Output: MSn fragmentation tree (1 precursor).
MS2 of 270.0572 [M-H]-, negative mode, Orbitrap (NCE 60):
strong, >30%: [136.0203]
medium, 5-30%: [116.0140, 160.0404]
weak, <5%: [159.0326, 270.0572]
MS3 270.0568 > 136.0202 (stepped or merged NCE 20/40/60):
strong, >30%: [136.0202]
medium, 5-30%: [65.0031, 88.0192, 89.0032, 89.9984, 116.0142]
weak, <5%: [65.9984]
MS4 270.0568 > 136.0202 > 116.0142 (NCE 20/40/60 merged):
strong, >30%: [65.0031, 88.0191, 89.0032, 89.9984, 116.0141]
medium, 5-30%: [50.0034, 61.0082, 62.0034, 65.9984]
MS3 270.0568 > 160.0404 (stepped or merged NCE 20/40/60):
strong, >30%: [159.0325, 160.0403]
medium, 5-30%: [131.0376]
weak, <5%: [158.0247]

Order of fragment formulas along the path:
C15H9FNO3- -(C6H3FO)-> C9H6NO2-
Formula	C15H10FNO3
Name	Prinaberel
Smiles	C=Cc1cc(O)cc2nc(-c3ccc(O)c(F)c3)oc12
